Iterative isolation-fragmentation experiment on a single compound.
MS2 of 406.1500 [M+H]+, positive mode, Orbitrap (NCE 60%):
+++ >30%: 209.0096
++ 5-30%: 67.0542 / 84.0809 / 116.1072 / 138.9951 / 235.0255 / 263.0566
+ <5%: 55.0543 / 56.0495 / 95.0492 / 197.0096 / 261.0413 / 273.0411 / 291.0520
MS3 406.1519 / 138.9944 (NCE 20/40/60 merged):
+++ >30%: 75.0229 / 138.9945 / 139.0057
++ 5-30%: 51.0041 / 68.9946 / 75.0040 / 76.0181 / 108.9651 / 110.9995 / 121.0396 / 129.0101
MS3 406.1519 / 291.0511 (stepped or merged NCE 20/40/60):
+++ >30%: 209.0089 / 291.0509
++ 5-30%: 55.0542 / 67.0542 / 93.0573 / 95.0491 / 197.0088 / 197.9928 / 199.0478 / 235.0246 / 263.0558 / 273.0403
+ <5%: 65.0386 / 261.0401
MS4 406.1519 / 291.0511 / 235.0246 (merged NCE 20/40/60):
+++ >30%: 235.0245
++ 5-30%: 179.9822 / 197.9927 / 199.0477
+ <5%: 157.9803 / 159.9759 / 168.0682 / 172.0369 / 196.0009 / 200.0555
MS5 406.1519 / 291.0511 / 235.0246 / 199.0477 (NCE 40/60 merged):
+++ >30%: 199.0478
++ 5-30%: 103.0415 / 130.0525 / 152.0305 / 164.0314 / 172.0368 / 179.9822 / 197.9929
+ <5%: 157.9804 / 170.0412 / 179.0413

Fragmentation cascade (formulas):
C18H24ClF3N3O2+, minus C6H13NO gives C12H11ClF3N2O+, minus C3H4O gives C9H7ClF3N2+, minus ClH gives C9H6F3N2+
{"formula": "C18H23ClF3N3O2", "smiles": "COC1CCCN(C(=O)C2CCN(c3ncc(C(F)(F)F)cc3Cl)CC2)C1"}
